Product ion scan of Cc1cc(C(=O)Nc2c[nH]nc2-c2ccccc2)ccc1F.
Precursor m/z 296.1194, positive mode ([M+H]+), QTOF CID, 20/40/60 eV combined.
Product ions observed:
296.120 ... 1.00 = C17H15FN3O+, 137.040 ... 0.96 = C8H6FO+, 109.046 ... 0.64 = C7H6F+, 83.030 ... 0.14, 168.056 ... 0.03 = C10H6N3+
Ion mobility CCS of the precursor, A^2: 176.4
